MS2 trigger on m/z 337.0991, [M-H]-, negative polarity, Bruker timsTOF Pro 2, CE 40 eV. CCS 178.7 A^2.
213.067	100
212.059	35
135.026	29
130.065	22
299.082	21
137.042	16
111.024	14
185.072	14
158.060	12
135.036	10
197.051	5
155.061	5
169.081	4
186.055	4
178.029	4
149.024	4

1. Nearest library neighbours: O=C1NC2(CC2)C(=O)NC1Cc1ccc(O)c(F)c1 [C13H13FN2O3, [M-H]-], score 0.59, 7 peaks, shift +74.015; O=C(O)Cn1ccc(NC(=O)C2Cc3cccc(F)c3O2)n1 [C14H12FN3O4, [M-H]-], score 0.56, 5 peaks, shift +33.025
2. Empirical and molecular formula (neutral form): C19H15FN2O3
3. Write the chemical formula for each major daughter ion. 213.067 C12H9N2O2-; 212.059 C12H8N2O2-; 135.026 C8H4FO-
4. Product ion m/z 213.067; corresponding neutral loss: C7H5FO
5. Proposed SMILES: NC(=O)C1Cc2ccccc2CN1C(=O)c1cc2cc(F)ccc2o1
6. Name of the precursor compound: (3S)-2-(5-fluoro-1-benzofuran-2-carbonyl)-1,2,3,4-tetrahydroisoquinoline-3-carboxamide
